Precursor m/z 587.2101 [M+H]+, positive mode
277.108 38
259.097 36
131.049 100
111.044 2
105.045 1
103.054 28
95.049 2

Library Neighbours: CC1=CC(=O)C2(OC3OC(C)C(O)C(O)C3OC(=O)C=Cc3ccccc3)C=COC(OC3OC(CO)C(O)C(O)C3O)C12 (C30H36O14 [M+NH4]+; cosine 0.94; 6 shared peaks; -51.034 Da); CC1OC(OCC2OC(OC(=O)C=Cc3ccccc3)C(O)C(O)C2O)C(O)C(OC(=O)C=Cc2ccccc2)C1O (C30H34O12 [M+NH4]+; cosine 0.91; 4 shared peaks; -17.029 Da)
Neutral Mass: 586.2050
Candidate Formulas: C19H33ClF2N10O5S (+2.7 ppm), C23H43Cl2F3N2O3S2 (-2.7 ppm), C30H34O12 (-3.8 ppm), C16H31ClF4N10O7 (+4.5 ppm); 353 CHNOPSFCl formulas within 5 ppm
Formula: C30H34O12
Precursor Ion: C30H35O12+
Smiles: CC1OC(OCC2OC(OC(=O)C=Cc3ccccc3)C(O)C(O)C2O)C(OC(=O)C=Cc2ccccc2)C(O)C1O
Instrument: Orbitrap ID-X
Collision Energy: merged NCE 20/30/60
